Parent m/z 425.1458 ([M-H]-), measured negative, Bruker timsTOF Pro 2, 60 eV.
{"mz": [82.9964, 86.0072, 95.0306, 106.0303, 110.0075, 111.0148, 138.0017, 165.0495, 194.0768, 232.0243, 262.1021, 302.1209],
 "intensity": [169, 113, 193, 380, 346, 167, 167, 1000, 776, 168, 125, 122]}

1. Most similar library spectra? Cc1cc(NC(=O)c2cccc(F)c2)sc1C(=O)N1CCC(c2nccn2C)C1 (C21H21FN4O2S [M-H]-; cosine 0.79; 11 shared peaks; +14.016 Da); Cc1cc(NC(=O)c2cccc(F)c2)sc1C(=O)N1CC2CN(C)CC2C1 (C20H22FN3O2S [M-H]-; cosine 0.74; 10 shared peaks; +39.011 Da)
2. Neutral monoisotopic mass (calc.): 426.1526
3. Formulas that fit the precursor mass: C22H23FN4O2S (+1.2 ppm), C17H27FO11 (-1.6 ppm), C27H23FN2S (-8.3 ppm); 200 CHNOPSFCl formulas within 10 ppm
4. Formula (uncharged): C22H23FN4O2S
5. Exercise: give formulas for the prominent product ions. 232.0243 C12H7FNOS-, 165.0495 C8H9N2S-, 138.0017 C6H4NOS-, 110.0075 C5H4NS-, 95.0306 C6H4F-
6. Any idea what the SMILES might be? Cc1cc(NC(=O)c2cccc(F)c2)sc1C(=O)N1CCCC(c2ccnn2C)C1
